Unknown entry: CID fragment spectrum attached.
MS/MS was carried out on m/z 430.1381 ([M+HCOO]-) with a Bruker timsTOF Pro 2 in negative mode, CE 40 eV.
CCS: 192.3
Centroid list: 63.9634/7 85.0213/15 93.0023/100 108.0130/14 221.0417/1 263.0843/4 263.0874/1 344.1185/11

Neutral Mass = 385.1384
Formula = C16H21F2N5O2S
Groups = aniline nitrogen; sulfonamide; benzene ring
Smiles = CCS(=O)(=O)N1CCc2c(cccc2NCc2ncnn2CC(F)F)C1
